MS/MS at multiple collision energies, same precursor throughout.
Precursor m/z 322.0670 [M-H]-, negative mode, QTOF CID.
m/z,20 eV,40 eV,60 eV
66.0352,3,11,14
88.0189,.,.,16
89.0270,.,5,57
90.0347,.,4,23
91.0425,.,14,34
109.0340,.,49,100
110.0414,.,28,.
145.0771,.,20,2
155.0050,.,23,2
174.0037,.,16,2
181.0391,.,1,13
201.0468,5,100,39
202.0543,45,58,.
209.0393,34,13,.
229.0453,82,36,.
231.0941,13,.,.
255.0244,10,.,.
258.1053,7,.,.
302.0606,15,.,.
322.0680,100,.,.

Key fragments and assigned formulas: 302.0606 C14H12N3O3S-; 255.0244 C10H8FN2O3S-; 229.0453 C9H10FN2O2S-; 209.0393 C9H9N2O2S-; 201.0468 C11H6FN2O-; 181.0391 C11H5N2O-; 174.0037 C6H5FNO2S-; 155.0050 C6H5NO2S-
Provide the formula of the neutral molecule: C14H14FN3O3S
Structural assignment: O=C(Nc1ccc(F)c(S(=O)(=O)NC2CC2)c1)c1ccc[nH]1
